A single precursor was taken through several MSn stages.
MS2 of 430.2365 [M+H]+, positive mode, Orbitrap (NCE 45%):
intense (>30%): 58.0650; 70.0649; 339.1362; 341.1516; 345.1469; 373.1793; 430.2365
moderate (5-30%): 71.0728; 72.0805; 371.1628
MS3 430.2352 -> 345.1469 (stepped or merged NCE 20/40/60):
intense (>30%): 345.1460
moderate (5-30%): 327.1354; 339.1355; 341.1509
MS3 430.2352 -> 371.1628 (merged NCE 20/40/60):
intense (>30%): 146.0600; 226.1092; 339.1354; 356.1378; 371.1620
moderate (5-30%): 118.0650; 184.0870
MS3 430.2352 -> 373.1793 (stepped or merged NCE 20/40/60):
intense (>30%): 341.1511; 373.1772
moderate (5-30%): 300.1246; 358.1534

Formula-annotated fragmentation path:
C24H28N7O+ -(C5H11N)-> C19H17N6O+
C24H28N7O+ -(C3H9N)-> C21H19N6O+
C24H28N7O+ -(C3H7N)-> C21H21N6O+
FORMULA: C24H27N7O
SMILES: COc1cc(N2CCN(C)CC2)ccc1Nc1nccc(-c2cn(C)c3cnccc23)n1
